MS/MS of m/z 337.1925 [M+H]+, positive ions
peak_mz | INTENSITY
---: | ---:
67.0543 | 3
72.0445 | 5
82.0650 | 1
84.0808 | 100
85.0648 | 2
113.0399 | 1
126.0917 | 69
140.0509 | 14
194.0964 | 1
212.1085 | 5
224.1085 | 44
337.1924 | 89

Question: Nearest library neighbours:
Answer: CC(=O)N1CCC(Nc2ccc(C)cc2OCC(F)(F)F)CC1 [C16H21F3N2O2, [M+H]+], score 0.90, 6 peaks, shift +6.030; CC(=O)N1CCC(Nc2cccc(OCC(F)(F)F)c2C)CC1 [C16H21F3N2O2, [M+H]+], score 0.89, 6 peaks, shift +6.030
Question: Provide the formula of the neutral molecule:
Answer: C18H25FN2O3
Question: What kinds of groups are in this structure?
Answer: amide, aniline nitrogen, benzene ring, piperidine, aryl fluoride
Question: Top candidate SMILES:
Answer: C1CCOC1COc1ccc(F)cc1NC1CCN(C(C)=O)CC1
Question: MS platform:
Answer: Bruker timsTOF Pro 2
Question: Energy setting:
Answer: 20/40/60 eV combined
Question: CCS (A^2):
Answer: 174.0
